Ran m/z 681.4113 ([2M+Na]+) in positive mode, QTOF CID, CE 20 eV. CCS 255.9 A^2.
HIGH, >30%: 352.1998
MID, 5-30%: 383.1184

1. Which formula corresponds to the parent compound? C19H27N3O2
2. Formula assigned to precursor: C38H54N6NaO4+
